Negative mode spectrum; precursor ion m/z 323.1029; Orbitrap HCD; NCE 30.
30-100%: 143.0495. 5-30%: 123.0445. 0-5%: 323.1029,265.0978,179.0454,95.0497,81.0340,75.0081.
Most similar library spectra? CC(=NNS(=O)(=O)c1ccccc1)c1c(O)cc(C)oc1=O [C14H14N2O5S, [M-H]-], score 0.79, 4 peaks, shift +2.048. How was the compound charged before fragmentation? [M-H]-. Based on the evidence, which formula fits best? C18H16N2O4. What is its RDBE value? 12. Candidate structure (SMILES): N(NC(=O)COc1ccc2ccccc2c1)C(=O)c1ccoc1C.
